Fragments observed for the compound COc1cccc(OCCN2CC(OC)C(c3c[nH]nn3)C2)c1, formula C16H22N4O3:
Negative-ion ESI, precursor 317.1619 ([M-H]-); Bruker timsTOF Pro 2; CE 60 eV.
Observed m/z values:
80.026: 104 C3H2N3- / 108.022: 999 C4H2N3O- / 123.045: 189 C7H7O2- / 135.067: 20 C6H7N4-
